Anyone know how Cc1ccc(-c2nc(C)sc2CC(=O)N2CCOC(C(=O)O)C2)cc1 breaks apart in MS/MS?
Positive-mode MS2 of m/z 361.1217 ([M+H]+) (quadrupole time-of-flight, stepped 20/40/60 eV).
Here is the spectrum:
peak_mz	Relative intensity (%)
361.122	100
333.128	5
230.064	9
202.069	15
189.037	2
161.043	43
144.081	2
128.063	6
86.061	2
Ion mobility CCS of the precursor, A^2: 186.2
